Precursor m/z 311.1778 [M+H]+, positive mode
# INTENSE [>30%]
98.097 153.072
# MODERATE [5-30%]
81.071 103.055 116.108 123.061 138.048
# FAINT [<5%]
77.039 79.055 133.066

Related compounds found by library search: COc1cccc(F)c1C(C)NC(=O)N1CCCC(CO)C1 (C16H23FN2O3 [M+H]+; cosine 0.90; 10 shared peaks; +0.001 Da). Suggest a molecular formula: C16H23FN2O3. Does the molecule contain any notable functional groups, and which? alcohol; methoxy; urea; benzene ring; aryl fluoride. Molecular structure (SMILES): OC1CCCCC1NC(=O)NC(C)c1c(F)cccc1OC. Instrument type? Bruker timsTOF Pro 2. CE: 40 eV. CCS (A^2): 170.3.
